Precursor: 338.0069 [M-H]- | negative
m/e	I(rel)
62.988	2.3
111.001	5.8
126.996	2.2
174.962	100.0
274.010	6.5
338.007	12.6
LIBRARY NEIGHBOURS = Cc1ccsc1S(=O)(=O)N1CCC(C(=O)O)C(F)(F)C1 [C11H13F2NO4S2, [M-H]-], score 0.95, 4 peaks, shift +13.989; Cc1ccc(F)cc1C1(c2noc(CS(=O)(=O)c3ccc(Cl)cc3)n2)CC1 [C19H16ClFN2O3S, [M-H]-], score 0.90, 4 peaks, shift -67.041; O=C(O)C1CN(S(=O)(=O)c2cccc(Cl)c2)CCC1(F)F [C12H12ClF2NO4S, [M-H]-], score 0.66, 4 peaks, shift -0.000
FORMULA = C12H12ClF2NO4S
GROUPS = carboxylic acid, sulfonamide, benzene ring, piperidine, aryl chloride
SMILES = O=C(O)C1CCN(S(=O)(=O)c2cccc(Cl)c2)CC1(F)F
INSTRUMENT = Orbitrap ID-X
COLLISION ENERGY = merged NCE 15/20/60
